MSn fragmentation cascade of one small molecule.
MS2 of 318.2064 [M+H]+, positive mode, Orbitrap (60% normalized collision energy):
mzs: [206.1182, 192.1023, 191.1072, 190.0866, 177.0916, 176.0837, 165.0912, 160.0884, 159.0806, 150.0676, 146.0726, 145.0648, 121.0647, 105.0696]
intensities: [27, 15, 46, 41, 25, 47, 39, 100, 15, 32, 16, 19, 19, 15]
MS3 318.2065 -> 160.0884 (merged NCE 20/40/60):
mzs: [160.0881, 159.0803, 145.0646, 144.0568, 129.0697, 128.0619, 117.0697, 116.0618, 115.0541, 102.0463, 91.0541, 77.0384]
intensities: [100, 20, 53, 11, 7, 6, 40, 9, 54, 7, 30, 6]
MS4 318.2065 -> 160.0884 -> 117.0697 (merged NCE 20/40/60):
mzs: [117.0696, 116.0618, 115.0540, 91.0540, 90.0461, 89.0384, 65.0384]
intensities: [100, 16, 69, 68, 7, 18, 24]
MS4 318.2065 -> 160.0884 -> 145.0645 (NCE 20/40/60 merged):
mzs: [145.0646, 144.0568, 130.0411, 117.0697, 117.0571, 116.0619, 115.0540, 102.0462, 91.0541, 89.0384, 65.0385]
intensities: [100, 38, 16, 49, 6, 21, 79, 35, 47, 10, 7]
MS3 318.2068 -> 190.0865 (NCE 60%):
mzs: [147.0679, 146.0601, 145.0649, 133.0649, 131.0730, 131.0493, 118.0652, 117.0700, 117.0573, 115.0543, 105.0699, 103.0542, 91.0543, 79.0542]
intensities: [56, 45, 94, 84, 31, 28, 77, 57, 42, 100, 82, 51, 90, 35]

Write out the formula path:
C19H28NO3+ -(C8H16NO2)-> C11H12O+ -(C2H3O)-> C9H9+
C19H28NO3+ -(C8H16NO2)-> C11H12O+ -(CH3)-> C10H9O+
C19H28NO3+ -(C8H16O)-> C11H12NO2+
Q: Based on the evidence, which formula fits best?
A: C19H27NO3
Q: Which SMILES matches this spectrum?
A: COc1cc2c(cc1OC)C1CC(=O)C(CC(C)C)CN1CC2
Q: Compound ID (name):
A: Tetrabenazine
